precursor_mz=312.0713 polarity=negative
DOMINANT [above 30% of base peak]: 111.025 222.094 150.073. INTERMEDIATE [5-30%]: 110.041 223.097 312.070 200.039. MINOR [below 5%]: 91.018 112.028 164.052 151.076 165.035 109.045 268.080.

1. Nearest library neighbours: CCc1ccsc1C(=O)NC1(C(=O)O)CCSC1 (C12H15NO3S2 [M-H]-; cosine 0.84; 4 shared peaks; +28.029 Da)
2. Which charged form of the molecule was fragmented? [M-H]-
3. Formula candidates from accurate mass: C14H16FNO4S (+0.5 ppm), C12H16ClN5OS (+6.9 ppm), C12H13F2N5OS (-7.4 ppm), C14H13F2NO5 (+7.7 ppm); 50 CHNOPSFCl formulas within 10 ppm
4. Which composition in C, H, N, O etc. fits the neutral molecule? C14H16FNO4S
5. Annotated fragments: 222.094 C12H13FNO2-, 150.073 C9H9FN-, 111.025 C6H4FO-
6. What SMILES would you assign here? CC(Oc1cccc(F)c1)C(=O)NC1(C(=O)O)CCSC1
7. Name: 3-[2-(3-fluorophenoxy)propanamido]thiolane-3-carboxylic acid
8. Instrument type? Bruker timsTOF Pro 2
9. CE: 20/40/60 eV combined
10. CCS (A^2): 183.2
